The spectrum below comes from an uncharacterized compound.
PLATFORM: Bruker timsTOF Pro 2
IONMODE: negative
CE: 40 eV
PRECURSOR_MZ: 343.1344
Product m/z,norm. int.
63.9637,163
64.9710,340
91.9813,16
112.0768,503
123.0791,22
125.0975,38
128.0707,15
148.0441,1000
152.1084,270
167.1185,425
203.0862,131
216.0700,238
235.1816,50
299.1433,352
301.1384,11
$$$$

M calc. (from [M-H]-): 343.1344 + 1.0073 = 344.1417 Da
For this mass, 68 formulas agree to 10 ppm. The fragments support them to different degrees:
C12H25FN2O6S -0.2 ppm, 94%
C14H22FN4O3P +0.9 ppm, 84%
C15H24N2O5S +3.1 ppm, 94%
C13H26F2N2O2S2 +3.8 ppm, 94%
C14H25N4O2PS -5.5 ppm, 85%
Tied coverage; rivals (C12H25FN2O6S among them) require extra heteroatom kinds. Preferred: C15H24N2O5S, +3.1 ppm, RDBE 5.
Annotated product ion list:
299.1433 C14H23N2O3S-, loss of carbon dioxide (CO2)
152.1084 C9H14NO-, loss of C6H9NO4S
148.0441 C5H10NO2S-, loss of C10H13NO3
112.0768 C6H10NO-, loss of C9H13NO4S
64.9710 HO2S-, loss of C15H22N2O3
Fragment-to-structure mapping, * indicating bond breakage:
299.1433 *C1CN(S(=O)(=O)C2CN(C(=O)C3CCCC3)C2)CC1C
152.1084 *C1CN(C(=O)C2CCCC2)C1
148.0441 *C1CN(S(*)(=O)=O)CC1C
We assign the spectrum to rac-(3R,4R)-1-[(1-cyclopentanecarbonylazetidin-3-yl)sulfonyl]-4-methylpyrrolidine-3-carboxylic acid, formula C15H24N2O5S, SMILES CC1CN(S(=O)(=O)C2CN(C(=O)C3CCCC3)C2)CC1C(=O)O.
